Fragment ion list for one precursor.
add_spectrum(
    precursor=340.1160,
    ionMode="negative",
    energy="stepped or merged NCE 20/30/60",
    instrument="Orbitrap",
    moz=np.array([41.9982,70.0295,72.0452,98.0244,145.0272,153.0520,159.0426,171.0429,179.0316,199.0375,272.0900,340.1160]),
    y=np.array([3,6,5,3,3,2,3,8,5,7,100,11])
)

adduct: [M-H]-
formula: C17H18F3NO3
rdbe: 8
smiles: CC(O)(CNC(=O)CCc1ccc(C(F)(F)F)cc1)c1ccco1
